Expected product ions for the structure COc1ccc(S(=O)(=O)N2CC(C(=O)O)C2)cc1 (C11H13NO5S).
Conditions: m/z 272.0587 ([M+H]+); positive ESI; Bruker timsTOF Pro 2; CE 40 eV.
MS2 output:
pk 77.039 100 C6H5+
pk 79.054 9 C6H7+
pk 92.026 54 C6H4O+
pk 95.049 8 C6H7O+
pk 107.050 58 C7H7O+
pk 123.044 35
pk 135.055 6
pk 171.011 5 C7H7O3S+
